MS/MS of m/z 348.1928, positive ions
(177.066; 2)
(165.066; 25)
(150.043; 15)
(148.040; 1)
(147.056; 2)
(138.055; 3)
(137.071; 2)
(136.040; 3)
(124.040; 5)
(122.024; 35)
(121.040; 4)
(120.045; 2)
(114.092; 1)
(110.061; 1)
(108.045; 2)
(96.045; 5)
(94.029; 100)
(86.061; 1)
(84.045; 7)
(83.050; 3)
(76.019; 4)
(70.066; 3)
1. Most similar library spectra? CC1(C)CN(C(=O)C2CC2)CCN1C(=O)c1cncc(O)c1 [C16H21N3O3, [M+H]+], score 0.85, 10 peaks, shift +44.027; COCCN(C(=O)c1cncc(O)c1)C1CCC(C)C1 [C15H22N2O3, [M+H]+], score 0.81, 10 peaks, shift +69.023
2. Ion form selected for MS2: [M+H]+
3. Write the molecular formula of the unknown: C18H25N3O4
4. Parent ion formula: C18H26N3O4+
5. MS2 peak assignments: 165.066 C8H9N2O2+, 150.043 C7H6N2O2+, 124.040 C6H6NO2+, 122.024 C6H4NO2+, 96.045 C5H6NO+, 94.029 C5H4NO+, 84.045 C4H6NO+, 76.019 C5H2N+
6. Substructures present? amide, lactam, pyridine
7. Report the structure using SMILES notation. C(=O)(NC1CCN(C2CCOCC2)C1=O)c1cncc(OC(C)C)c1
8. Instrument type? Bruker timsTOF Pro 2
9. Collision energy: 60 eV
10. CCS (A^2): 198.5
